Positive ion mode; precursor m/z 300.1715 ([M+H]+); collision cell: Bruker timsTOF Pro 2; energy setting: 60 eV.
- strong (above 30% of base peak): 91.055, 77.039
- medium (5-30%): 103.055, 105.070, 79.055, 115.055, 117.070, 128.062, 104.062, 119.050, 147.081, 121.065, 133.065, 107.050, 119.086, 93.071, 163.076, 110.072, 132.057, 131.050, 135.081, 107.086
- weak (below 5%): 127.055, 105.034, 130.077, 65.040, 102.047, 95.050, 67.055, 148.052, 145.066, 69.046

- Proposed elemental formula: C17H21N3O2
- Formula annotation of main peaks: 115.055 C9H7+, 105.070 C8H9+, 103.055 C8H7+, 91.055 C7H7+, 77.039 C6H5+
- Which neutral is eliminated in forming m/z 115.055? C8H15N3O2
- Are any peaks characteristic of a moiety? 91.055 = benzyl/tropylium, 77.039 = phenyl
- Notes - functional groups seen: benzene ring, pyrimidine
- SMILES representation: CCOc1cc2c(cc1CNc1ccnc(C)n1)OC(C)C2
